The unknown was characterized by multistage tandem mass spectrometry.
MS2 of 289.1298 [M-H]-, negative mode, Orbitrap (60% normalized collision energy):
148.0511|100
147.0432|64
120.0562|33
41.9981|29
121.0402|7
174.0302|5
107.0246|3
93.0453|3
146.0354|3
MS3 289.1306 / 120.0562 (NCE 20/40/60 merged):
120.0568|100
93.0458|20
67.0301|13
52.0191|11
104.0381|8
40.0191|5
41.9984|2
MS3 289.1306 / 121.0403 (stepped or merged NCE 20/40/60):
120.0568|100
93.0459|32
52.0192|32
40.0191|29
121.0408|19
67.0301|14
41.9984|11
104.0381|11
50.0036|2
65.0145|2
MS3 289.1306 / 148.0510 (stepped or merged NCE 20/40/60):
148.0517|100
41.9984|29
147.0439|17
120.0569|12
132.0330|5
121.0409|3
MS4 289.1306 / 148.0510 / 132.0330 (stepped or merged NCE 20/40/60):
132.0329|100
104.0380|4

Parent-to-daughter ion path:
C14H17N4O3-, minus C8H11NO3 gives C6H6N3-
C14H17N4O3-, minus C7H11NO2 gives C7H6N3O-, minus H2N gives C7H4N2O-
Formula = C14H18N4O3
Smiles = O=C(CN1CCCC1CO)Nc1ccc2[nH]c(=O)[nH]c2c1
Name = 2-[(2R)-2-(hydroxymethyl)pyrrolidin-1-yl]-N-(2-oxo-2,3-dihydro-1H-1,3-benzodiazol-5-yl)acetamide
